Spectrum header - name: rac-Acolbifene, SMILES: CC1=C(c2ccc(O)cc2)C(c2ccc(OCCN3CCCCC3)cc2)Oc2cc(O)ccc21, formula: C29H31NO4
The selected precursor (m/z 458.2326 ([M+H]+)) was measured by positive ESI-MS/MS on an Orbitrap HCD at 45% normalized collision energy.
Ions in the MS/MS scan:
Ion m/z	56.0493	69.0696	84.0805	85.0884	98.0961	112.1119	253.0864
Int.	0.03	0.03	0.10	0.08	0.04	1.00	0.05
annotation	C3H6N+	C5H9+	C5H10N+	C5H11N+	C6H12N+	C7H14N+	C16H13O3+
